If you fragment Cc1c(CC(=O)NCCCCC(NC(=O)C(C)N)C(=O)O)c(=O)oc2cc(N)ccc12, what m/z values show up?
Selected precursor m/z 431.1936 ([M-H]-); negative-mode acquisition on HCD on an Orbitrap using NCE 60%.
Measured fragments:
**over 30%** 146.0607 [C9H8NO-]; 172.1450 [C8H18N3O-]; 188.0710 [C11H10NO2-]
**5 to 30%** 41.9982 [CNO-]; 87.0559 [C3H7N2O-]; 98.0243 [C4H4NO2-]; 145.0978 [C6H13N2O2-]; 155.1186 [C8H15N2O-]; 160.0764 [C10H10NO-]; 216.1345 [C9H18N3O3-]
**up to 5%** 134.0607 [C8H8NO-]; 147.0446
